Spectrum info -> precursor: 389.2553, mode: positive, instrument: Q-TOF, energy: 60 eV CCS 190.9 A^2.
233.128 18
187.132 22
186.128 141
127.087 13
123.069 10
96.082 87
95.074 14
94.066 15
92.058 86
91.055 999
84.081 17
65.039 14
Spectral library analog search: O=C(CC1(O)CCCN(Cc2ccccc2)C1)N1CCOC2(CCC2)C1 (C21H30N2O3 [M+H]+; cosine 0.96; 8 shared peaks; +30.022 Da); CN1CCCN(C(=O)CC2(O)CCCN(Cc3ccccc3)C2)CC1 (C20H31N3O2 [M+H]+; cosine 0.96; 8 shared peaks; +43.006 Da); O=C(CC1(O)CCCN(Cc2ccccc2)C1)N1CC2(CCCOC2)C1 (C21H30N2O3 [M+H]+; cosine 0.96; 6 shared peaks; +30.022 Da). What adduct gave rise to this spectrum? [M+H]+. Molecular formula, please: C21H32N4O3. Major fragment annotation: 186.128 C13H16N+; 96.082 C6H10N+; 91.055 C7H7+. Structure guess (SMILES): O=C(CC1(O)CCCN(Cc2ccccc2)C1)N1CCC(NC(=O)NC)CC1.
